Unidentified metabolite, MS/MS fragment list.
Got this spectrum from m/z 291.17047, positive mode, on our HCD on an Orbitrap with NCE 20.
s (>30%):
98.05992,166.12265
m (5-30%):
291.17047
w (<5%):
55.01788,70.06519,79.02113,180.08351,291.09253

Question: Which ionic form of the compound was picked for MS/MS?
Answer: [M+H]+
Question: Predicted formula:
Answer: C16H22N2O3
Question: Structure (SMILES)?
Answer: COc1cc(C)c(NC(=O)C2CCCC(=O)N2)c(C)c1C
